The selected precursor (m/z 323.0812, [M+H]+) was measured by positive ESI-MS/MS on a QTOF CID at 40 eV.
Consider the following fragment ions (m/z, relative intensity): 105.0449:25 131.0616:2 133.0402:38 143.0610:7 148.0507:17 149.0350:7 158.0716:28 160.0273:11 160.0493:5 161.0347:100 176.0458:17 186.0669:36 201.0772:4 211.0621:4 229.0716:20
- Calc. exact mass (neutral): 322.0736
- Molecular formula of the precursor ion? C13H15N4O4S+
- Annotate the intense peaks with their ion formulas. 229.0716 C11H9N4O2+, 211.0621 C11H7N4O+, 201.0772 C10H9N4O+, 133.0402 C7H5N2O+, 105.0449 C6H5N2+
- What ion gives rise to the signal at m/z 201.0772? C10H9N4O+
- Anyone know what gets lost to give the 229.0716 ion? C2H6O2S
- Which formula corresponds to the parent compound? C13H14N4O4S
- Rings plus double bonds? 9
- Present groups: benzene ring; imidazole
- Suggested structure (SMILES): CCS(=O)(=O)CCc1noc(-c2cccc3[nH]c(=O)[nH]c23)n1
